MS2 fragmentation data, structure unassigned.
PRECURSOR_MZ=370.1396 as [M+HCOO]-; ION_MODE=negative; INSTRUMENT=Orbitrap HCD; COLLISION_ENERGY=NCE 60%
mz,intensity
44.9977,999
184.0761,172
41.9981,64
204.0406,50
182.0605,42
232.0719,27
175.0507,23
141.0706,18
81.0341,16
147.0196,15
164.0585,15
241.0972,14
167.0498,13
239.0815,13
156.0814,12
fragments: 204.0406 C9H6N3O3-, 184.0761 C12H10NO-, 182.0605 C12H8NO-, 41.9981 CNO-
formula: C18H19N3O3
rdbe: 11
smiles: CNC(=O)c1cc(C(=O)NC2CC2)cn(Cc2ccccc2)c1=O
